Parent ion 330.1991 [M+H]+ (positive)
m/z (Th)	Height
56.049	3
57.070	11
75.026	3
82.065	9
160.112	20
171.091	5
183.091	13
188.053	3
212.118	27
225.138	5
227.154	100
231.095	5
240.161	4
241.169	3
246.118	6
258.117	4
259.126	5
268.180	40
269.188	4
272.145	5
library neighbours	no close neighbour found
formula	C19H27N3S
precursor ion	C19H28N3S+
smiles	C1(SCC)=NC2(CCNCC2)N=C1c1ccc(C(C)(C)C)cc1
instrument	Orbitrap ID-X
collision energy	60% (normalized)
